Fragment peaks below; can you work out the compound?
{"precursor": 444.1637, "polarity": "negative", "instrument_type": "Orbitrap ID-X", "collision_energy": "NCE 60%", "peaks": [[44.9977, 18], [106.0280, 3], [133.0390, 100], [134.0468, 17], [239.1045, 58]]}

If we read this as [M+HCOO]-, the neutral should be 444.1637 - 44.9982 = 399.1655 Da.
5 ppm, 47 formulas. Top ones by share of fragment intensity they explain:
C18H21N7O4 0.0 ppm, 100%
C16H23F2N7OS +0.5 ppm, 100%
C15H22FN7O5 -2.9 ppm, 100%
C13H21F4N7O3 +3.2 ppm, 100%
C19H22FN7S +3.4 ppm, 100%
Tie-break: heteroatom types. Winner C18H21N7O4 (0.0 ppm, RDBE 12); runner-up C15H22FN7O5 needs more element kinds.
The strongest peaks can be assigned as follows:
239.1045 C12H11N6-, loss of C7H11NO6
134.0468 C5H4N5-, loss of C14H18N2O6; deprotonated adenine
133.0390 C5H3N5-, loss of C14H19N2O6
Fragments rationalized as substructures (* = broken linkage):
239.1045 *n1cnc2c(NCc3ccc(N)cc3)ncnc21
134.0468 *Nc1ncnc2c1ncn2*
133.0390 *Nc1ncnc2c1ncn2*
State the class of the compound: Nucleosides, nucleotides, and analogues > Purine nucleosides
So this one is Ab-meca, C18H21N7O4, with SMILES CNC(=O)C1OC(n2cnc3c(NCc4ccc(N)cc4)ncnc32)C(O)C1O.
